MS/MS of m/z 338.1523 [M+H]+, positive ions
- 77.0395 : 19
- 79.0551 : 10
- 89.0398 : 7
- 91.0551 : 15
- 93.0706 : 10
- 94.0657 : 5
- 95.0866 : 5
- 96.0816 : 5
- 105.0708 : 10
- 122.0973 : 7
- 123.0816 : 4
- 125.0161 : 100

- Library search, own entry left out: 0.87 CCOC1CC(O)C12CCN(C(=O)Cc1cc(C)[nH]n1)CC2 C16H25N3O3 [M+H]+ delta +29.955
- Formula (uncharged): C18H24ClNO3
- Best-matching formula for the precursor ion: C18H25ClNO3+
- Product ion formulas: 125.0161 C7H6Cl+, 105.0708 C8H9+, 91.0551 C7H7+, 79.0551 C6H7+, 77.0395 C6H5+
- Assigned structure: CCOC1CC(NC(=O)Cc2ccccc2Cl)C12CCOCC2
- MS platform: Bruker timsTOF Pro 2
- CE: 60 eV
- CCS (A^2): 175.2
